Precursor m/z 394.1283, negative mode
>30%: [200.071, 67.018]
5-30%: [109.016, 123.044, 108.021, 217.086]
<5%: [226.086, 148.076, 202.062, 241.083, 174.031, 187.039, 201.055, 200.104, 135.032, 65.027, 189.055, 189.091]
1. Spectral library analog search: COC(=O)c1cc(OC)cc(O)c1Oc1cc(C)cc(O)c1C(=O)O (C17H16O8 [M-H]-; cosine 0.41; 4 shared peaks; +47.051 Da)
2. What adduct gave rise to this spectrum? [M-H]-
3. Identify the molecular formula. C22H21NO6
4. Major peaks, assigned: 217.086 C13H13O3-, 200.071 C12H10NO2-, 109.016 C5H3NO2-
5. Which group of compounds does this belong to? Organic acids and derivatives / Carboxylic acids and derivatives
6. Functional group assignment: carboxylic acid; amide; methoxy; benzene ring
7. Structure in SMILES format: COc1ccc2c(C)c(CCC(=O)NC(C(=O)O)c3ccccc3)c(=O)oc2c1
8. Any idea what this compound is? 2-[3-(7-METHOXY-4-METHYL-2-OXO-2H-CHROMEN-3-YL)PROPANAMIDO]-2-PHENYLACETIC ACID
9. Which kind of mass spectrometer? Orbitrap ID-X
10. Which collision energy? NCE 60
